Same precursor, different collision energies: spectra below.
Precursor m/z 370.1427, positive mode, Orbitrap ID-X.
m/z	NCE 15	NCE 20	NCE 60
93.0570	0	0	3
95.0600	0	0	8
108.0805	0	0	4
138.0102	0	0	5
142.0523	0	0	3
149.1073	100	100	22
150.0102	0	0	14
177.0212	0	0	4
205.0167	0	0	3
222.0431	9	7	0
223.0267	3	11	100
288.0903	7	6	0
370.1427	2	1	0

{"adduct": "[M+H]+", "formula": "C19H20ClN5O", "smiles": "Cn1cc(C2CCCCN2C(=O)c2cn(-c3cccc(Cl)c3)cn2)cn1"}
